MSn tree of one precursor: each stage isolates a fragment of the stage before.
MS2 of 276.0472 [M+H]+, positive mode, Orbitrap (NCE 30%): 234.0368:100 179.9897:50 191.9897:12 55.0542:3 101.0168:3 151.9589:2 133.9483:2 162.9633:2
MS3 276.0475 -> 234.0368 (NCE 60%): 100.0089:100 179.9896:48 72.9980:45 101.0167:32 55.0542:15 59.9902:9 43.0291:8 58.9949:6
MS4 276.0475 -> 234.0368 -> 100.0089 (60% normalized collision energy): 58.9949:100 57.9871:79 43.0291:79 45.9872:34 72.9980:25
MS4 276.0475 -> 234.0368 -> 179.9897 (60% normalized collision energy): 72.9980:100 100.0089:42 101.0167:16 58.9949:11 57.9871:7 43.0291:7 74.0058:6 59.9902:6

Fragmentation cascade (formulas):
C9H14N3O3S2+ -(C2H2O)-> C7H12N3O2S2+ -(C4H8NO2S)-> C3H4N2S+
C9H14N3O3S2+ -(C2H2O)-> C7H12N3O2S2+ -(C4H6)-> C3H6N3O2S2+
{"formula": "C9H13N3O3S2", "smiles": "CC(=O)Nc1ncc(S(=O)(=O)NCC2CC2)s1"}
